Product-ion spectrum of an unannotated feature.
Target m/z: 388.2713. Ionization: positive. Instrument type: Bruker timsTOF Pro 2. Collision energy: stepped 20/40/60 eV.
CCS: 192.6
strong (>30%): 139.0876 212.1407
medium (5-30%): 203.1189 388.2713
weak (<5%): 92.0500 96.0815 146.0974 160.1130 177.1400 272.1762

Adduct [M+H]+ -> M = 388.2713 - 1.0073 = 387.2640 Da
We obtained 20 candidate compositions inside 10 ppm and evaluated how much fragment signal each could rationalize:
C18H34FN5O3 -1.4 ppm, 99%
C21H33N5O2 +1.5 ppm, 100%
C19H38N3O3P -2.7 ppm, 98%
C20H38ClN3O2 -3.2 ppm, 96%
The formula C21H33N5O2 best accounts for the observed fragments, at +1.5 ppm and RDBE 8.
Fragment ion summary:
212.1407 C10H18N3O2+, loss of C11H16N2
203.1189 C12H15N2O+, loss of C9H19N3O
177.1400 C11H17N2+, loss of C10H17N3O2
139.0876 C7H11N2O+, loss of C14H23N3O
92.0500 C6H6N+, loss of C15H28N4O2
Explained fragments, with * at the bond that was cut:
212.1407 *C(=O)NC1CCN(CC(=O)N(C)C)CC1
203.1189 *C(=O)N1CCC(Cc2cccnc2)CC1
177.1400 *N1CCC(Cc2cccnc2)CC1
92.0500 *Cc1cccnc1
Record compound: N-{1-[(dimethylcarbamoyl)methyl]piperidin-4-yl}-4-[(pyridin-3-yl)methyl]piperidine-1-carboxamide [C21H33N5O2] CN(C)C(=O)CN1CCC(NC(=O)N2CCC(Cc3cccnc3)CC2)CC1
